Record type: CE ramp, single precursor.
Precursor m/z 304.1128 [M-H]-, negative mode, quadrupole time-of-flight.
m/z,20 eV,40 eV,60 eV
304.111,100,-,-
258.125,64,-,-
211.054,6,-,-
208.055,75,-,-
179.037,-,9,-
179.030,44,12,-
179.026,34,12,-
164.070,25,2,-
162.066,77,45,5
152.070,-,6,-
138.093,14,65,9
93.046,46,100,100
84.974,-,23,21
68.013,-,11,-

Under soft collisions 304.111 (C15H18N3O2S-) leads; under hard collisions 93.046 (C5H5N2-) leads.
What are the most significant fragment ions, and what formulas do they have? 258.125 C14H16N3O2-; 208.055 C9H10N3OS-; 164.070 C9H10NO2-; 162.066 C8H8N3O-; 138.093 C8H12NO-; 93.046 C5H5N2-; 84.974 C3HOS-; 68.013 C3H2NO-
Q: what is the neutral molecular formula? C15H19N3O2S
Structure, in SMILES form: O=C(Nc1ccccn1)C1CSCN1C(=O)C1CCCC1
